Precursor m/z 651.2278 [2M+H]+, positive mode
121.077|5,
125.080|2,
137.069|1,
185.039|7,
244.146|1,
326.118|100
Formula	C14H19N3O4S
Fragments	121.077 C7H9N2+
Groups	carboxylic acid; sulfonamide; pyridine; pyrrolidine
Smiles	C1CC2C(C(=O)O)CC1N2S(=O)(=O)c1ccc(N(C)C)nc1
Instrument	Bruker timsTOF Pro 2
Collision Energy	stepped 20/40/60 eV
Ccs	239.4
